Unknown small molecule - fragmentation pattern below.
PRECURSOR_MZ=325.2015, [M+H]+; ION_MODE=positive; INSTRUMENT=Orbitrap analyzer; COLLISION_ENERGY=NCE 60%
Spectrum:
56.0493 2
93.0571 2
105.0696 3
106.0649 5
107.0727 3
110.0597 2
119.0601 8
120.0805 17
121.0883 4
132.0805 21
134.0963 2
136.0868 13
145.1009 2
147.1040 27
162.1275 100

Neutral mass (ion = [M+H]+): 325.2015 - 1.0073 = 324.1942 Da.
Of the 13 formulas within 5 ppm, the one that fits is C19H24N4O (-2.4 ppm, RDBE 10).
What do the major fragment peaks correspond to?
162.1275 C11H16N+, loss of C8H9N3O
147.1040 C10H13N+, loss of C9H12N3O
136.0868 C7H10N3+, loss of C12H15NO
132.0805 C9H10N+, loss of C10H15N3O
121.0883 C8H11N+, loss of C11H14N3O
120.0805 C8H10N+, loss of C11H15N3O
119.0601 C7H7N2+, loss of C12H18N2O
107.0727 C7H9N+, loss of C12H16N3O
106.0649 C7H8N+, loss of C12H17N3O
Everything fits 2-(2,4-dimethylanilino)-N'-[(6-methyl-2-pyridinyl)methylene]butanohydrazide, C19H24N4O, SMILES CCC(Nc1ccc(C)cc1C)C(=O)NN=Cc1cccc(C)n1.
